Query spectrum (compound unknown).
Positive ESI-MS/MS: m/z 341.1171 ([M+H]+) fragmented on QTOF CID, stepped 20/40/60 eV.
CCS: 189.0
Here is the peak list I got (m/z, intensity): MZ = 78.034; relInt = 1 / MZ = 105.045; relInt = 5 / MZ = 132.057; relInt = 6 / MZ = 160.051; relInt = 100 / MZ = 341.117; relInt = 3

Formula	C18H17ClN4O
Rdbe	12
Groups	amide; benzene ring; pyrazole; pyrimidine; aryl chloride
Smiles	Cc1ccn2ncc(C(=O)NC3CC(c4cccc(Cl)c4)C3)c2n1
